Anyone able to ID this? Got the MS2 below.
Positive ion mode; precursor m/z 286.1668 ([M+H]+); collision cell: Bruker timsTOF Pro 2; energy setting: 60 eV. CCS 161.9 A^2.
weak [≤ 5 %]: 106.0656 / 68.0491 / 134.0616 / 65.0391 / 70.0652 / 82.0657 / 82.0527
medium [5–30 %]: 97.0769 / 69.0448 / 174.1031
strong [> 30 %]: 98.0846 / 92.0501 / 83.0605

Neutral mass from [M+H]+: 286.1668 - 1.0073 = 285.1595 Da.
Accurate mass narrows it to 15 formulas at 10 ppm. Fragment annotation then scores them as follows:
C15H19N5O +2.0 ppm, 100%
C12H20FN5O2 -2.0 ppm, 98%
C13H24N3O2P -3.8 ppm, 98%
Fragment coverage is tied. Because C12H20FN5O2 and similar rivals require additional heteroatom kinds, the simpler C15H19N5O is chosen (+2.0 ppm; RDBE 9).
Product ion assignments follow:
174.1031 C10H12N3+, loss of C5H8N2O
98.0846 C5H10N2+, loss of C10H10N3O
97.0769 C5H9N2+, loss of C10H11N3O
92.0501 C6H6N+, loss of C9H14N4O
83.0605 C4H7N2+, loss of C11H13N3O
69.0448 C3H5N2+, loss of C12H15N3O
68.0491 C4H6N+, loss of C11H14N4O
Fragment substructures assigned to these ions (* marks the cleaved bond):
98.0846 *C1CN(*)CCN1C
97.0769 *C1CN(*)CCN1C
92.0501 *c1ncccc1C
83.0605 *C(*)c1ncc[nH]1
Solution: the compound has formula C15H19N5O and SMILES Cc1cccnc1C(=O)N1CCN(C)C(c2ncc[nH]2)C1.
